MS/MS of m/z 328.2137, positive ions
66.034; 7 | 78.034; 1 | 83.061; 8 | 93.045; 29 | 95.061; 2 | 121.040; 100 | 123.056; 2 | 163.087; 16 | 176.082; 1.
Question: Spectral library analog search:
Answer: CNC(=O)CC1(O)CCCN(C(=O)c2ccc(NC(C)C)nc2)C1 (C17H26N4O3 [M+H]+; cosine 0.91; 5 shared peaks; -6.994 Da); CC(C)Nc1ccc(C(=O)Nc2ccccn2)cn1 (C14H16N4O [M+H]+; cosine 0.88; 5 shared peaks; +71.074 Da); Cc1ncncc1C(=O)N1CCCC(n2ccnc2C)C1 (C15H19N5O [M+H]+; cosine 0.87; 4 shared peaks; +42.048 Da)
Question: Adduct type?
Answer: [M+H]+
Question: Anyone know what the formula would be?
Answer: C18H25N5O
Question: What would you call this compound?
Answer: 5-[2-(1-methyl-1H-pyrazol-5-yl)piperidine-1-carbonyl]-N-(propan-2-yl)pyridin-2-amine
Question: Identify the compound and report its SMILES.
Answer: c1cnn(C)c1C1CCCCN1C(=O)c1ccc(NC(C)C)nc1
Question: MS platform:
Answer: Bruker timsTOF Pro 2
Question: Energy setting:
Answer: 60 eV
Question: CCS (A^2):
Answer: 181.2
